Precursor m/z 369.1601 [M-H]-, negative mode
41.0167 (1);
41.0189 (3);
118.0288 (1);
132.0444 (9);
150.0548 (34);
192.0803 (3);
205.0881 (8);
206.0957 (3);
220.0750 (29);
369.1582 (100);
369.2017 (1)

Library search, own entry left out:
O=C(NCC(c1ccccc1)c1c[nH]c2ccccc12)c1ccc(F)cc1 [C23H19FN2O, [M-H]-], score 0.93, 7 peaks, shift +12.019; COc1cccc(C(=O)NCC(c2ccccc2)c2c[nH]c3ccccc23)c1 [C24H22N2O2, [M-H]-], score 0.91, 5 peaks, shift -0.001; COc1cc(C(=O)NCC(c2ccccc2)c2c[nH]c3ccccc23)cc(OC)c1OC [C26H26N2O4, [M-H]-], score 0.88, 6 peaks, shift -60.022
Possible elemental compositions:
C19H23ClN6 (+0.3 ppm), C24H22N2O2 (-2.0 ppm), C11H27ClN8O2S (+2.0 ppm), C18H28Cl2N4 (-4.7 ppm); 39 CHNOPSFCl formulas within 5 ppm
From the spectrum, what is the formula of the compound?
C24H22N2O2
Product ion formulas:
220.0750 C15H10NO-; 150.0548 C8H8NO2-; 132.0444 C8H6NO-
Equivalents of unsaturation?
15
How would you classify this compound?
Indoles and derivatives
Which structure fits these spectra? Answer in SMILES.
COc1ccc(C(=O)NCC(c2ccccc2)c2c[nH]c3ccccc23)cc1
Instrument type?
Orbitrap ID-X
Which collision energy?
20% (normalized)
